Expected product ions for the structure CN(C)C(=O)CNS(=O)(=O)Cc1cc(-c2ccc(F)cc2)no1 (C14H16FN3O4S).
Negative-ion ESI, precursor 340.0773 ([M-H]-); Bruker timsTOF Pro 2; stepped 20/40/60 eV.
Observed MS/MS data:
**big peaks [above 30% of base peak]** 176.052 [C10H7FNO-] / 340.077 [C14H15FN3O4S-]
**mid-size peaks [5-30%]** 95.030 [C6H4F-] / 121.045 / 149.041 / 240.014 [C10H7FNO3S-]
**small peaks [below 5%]** 63.962 [O2S-] / 164.026
